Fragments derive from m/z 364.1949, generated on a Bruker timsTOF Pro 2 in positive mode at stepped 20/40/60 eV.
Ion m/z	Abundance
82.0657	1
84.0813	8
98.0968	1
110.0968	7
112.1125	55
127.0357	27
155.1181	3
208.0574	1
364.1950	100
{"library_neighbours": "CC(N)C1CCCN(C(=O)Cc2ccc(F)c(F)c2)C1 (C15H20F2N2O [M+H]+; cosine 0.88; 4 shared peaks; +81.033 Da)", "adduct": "[M+H]+", "formula": "C18H23F2N5O", "fragments": "127.0357 C7H5F2+; 112.1125 C7H14N+; 110.0968 C7H12N+; 84.0813 C5H10N+", "diagnostic_ions": "84.0813 = tetrahydropyridinium (piperidine type)", "rdbe": "9", "smiles": "C(C)N1CCC(NC(=O)c2nnn(Cc3ccc(F)cc3F)c2C)CC1"}
